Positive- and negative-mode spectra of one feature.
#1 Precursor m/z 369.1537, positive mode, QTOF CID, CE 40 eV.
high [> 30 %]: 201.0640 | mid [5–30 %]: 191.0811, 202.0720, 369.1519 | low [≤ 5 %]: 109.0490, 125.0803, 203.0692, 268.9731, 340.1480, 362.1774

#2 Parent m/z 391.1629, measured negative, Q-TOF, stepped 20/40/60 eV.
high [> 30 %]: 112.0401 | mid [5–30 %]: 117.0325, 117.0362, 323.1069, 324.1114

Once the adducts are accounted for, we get 346.1645 from 369.1537 as [M+Na]+, 346.1647 from 391.1629 as [M+HCOO]-.
{"formula": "C17H22N4O4", "fragments": "from the [M+HCOO]- precursor, 112.0401 C5H6NO2-", "smiles": "CNC(=O)C1CC(=O)N(C2CN(C(=O)c3nc(C4CC4)oc3C)C2)C1"}
